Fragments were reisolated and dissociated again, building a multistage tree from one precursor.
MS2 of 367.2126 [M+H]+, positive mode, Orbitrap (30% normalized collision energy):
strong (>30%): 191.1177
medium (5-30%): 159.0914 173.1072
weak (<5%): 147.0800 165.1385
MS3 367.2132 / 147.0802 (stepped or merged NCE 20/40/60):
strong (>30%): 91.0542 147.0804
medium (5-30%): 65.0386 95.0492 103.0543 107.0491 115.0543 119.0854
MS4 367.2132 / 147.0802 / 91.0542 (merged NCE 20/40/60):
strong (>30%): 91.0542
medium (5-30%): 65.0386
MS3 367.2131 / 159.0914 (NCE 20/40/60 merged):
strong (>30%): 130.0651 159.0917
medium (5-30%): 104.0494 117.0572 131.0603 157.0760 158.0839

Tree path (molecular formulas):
C21H27N4O2+, minus C11H16N4O gives C10H11O+, minus C3H4O gives C7H7+
C21H27N4O2+, minus C11H16N2O2 gives C10H11N2+
{"formula": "C21H26N4O2", "smiles": "Cn1cc(C(=O)NCCC2C(=O)Nc3ccccc32)c(C2CCCCC2)n1"}
